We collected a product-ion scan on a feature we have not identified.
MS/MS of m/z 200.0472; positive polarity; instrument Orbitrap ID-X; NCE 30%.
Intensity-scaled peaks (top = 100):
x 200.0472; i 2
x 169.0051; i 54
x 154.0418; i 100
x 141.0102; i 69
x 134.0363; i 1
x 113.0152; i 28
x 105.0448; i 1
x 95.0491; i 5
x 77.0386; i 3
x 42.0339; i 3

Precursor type [M+H]+; M(neutral) = 200.0472 - 1.0073 = 199.0399 Da.
Entry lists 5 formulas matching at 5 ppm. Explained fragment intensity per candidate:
C9H10ClNO2 -0.4 ppm, 100%
C8H10NO3P +0.5 ppm, 100%
C7H6FN3O3 +3.0 ppm, 5%
C9H10ClNO2 or C8H10NO3P? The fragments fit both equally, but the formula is C9H10ClNO2 (-0.4 ppm, RDBE 5).
Here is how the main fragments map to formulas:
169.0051 C8H6ClO2+, loss of methylamine (CH5N)
154.0418 C8H9ClN+, loss of formic acid (or H2O + CO) (CH2O2)
141.0102 C7H6ClO+, loss of C2H5NO
113.0152 C6H6Cl+, loss of C3H5NO2
For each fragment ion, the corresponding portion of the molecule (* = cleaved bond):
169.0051 *C(C(=O)O)c1ccccc1Cl
154.0418 *C(NC)c1ccccc1Cl
113.0152 *c1ccccc1Cl
What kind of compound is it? Carboxylic acids and derivatives
ID: CNC(C(=O)O)c1ccccc1Cl  FORMULA: C9H10ClNO2
